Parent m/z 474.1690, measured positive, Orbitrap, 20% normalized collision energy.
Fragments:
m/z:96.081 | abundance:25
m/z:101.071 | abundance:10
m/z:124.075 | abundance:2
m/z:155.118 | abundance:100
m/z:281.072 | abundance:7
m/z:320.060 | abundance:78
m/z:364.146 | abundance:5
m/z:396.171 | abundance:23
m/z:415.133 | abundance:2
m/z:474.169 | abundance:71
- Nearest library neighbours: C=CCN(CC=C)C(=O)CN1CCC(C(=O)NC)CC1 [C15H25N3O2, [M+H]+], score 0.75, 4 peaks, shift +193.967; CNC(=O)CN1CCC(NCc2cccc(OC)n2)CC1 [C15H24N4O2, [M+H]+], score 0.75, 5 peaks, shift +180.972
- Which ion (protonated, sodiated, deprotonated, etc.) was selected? [M+H]+
- what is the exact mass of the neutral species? 473.1630
- Possible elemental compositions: C17H33F5NO2PS2 (+1.4 ppm), C16H27N9O4S2 (-2.2 ppm), C23H25ClFN5O3 (-2.7 ppm), C13H28FN9O5S2 (-4.6 ppm), C18H31Cl2F2N5OS (+4.8 ppm); 139 CHNOPSFCl formulas within 5 ppm
- Give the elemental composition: C23H25ClFN5O3
- PRECURSOR_FORMULA: C23H26ClFN5O3+
- Major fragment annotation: 320.060 C15H12ClFN3O2+; 281.072 C16H10FN2O2+; 155.118 C8H15N2O+; 101.071 C4H9N2O+; 96.081 C6H10N+
- Top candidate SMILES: CNC(=O)CN1CCC(Oc2cc3c(Nc4cccc(Cl)c4F)ncnc3cc2OC)CC1
- Which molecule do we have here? Sapitinib
